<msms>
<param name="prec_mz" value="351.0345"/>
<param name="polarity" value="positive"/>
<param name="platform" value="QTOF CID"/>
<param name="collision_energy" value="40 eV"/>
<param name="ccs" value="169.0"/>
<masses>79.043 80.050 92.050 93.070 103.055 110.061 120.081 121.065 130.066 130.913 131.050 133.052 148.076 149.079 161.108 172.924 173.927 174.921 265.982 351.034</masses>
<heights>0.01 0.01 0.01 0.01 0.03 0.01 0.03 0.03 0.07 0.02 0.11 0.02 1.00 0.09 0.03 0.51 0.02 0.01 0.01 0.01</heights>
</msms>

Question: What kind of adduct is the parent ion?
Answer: [M+H]+
Question: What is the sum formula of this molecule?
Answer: C15H15BrN2O3
Question: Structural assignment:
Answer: CN(C(=O)c1ccoc1Br)C1CCOC1c1cccnc1
